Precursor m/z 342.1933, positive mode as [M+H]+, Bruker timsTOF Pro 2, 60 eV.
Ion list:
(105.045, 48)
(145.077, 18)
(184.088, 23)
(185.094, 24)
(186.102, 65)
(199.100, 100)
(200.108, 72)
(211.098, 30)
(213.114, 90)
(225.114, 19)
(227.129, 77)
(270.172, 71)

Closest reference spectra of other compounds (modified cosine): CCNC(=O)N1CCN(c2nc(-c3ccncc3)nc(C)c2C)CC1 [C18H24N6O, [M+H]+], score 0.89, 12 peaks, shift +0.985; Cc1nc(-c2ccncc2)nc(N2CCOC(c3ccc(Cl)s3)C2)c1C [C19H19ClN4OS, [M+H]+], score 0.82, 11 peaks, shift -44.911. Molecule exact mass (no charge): 341.1852. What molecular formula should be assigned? C18H23N5O2. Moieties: carbamate, pyridine, piperazine, pyrimidine. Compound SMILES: CCOC(=O)N1CCN(c2nc(-c3ccncc3)nc(C)c2C)CC1.
